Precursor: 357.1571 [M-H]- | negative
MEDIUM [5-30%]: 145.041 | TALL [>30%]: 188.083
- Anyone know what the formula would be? C18H22N4O4
- Major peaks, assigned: 188.083 C10H10N3O-, 145.041 C8H5N2O-
- Give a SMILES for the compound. COCCN1CC(C(=O)N(C)Cc2nc3ccccc3c(=O)[nH]2)CC1=O
- Compound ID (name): 1-(2-methoxyethyl)-N-methyl-5-oxo-N-[(4-oxo-3,4-dihydroquinazolin-2-yl)methyl]pyrrolidine-3-carboxamide
- Which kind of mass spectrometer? Bruker timsTOF Pro 2
- Energy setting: 40 eV
- Collision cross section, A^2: 185.2
